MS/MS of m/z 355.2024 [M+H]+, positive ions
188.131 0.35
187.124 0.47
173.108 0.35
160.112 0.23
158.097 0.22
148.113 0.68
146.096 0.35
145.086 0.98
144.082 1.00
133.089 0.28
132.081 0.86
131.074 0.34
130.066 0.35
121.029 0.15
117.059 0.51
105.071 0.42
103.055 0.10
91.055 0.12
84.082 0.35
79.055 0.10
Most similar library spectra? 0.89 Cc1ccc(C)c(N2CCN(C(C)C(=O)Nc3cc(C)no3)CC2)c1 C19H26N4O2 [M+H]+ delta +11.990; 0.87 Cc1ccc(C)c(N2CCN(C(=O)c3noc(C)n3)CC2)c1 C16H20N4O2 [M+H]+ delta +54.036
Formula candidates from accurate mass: C21H26N2O3 (+2.2 ppm), C18H30ClF3O (+3.9 ppm), C19H23FN6 (-4.8 ppm), C16H32FO5P (-5.7 ppm); 44 CHNOPSFCl formulas within 10 ppm
Top-ranked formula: C21H26N2O3
Fragment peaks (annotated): 187.124 C12H15N2+; 148.113 C10H14N+; 144.082 C10H10N+; 132.081 C9H10N+; 117.059 C8H7N+
Can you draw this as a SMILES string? Cc1cccc(N2CCN(CCOc3ccccc3C(=O)O)CC2)c1C
Which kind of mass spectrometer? Bruker timsTOF Pro 2
Energy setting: 60 eV
Collision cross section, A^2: 189.4
